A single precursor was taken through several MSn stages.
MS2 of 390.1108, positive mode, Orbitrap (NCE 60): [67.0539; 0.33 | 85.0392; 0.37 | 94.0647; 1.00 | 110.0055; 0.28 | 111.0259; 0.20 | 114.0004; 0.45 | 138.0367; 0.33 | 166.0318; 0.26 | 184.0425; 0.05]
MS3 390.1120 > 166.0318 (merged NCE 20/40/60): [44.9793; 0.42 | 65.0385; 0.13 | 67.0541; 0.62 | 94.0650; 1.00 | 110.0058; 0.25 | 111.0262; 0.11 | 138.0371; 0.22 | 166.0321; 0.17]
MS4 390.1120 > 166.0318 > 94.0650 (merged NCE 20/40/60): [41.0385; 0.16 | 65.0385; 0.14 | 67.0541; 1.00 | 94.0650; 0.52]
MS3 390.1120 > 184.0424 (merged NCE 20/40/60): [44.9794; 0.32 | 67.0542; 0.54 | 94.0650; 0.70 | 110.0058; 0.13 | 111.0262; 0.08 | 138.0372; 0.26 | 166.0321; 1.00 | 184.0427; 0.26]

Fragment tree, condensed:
C18H20N3O5S+ -(C10H12N2O4)-> C8H8NOS+ -(C2OS)-> C6H8N+
C18H20N3O5S+ -(C10H10N2O3)-> C8H10NO2S+
{"adduct": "[M+H]+", "formula": "C18H19N3O5S", "class": "Beta lactams", "name": "Cefprozil", "smiles": "c1(O)ccc(C(N)C(=O)NC2C(=O)N3C(C(=O)O)=C(C=CC)CSC23)cc1"}
